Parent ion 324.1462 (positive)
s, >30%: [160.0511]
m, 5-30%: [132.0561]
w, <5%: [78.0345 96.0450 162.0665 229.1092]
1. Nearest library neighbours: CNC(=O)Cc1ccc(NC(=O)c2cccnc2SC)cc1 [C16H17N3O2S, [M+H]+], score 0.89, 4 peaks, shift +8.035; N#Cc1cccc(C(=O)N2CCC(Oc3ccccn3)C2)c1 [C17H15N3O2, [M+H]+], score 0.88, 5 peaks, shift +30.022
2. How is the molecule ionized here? [M+H]+
3. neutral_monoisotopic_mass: 323.1382
4. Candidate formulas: C9H19ClFN9O (+1.3 ppm), C17H17N5O2 (+2.2 ppm), C15H22N3O3P (-3.0 ppm), C9H21N7O4S (+4.2 ppm), C12H15F2N9 (-9.1 ppm); 35 CHNOPSFCl formulas within 10 ppm
5. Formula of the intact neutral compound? C17H17N5O2
6. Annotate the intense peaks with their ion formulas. 160.0511 C8H6N3O+, 132.0561 C7H6N3+, 96.0450 C5H6NO+
7. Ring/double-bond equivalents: 12
8. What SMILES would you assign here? Cn1ncc2cc(C(=O)N3CCC(Oc4ccccn4)C3)cnc21
9. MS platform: Bruker timsTOF Pro 2
10. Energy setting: 40 eV
11. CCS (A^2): 175.0
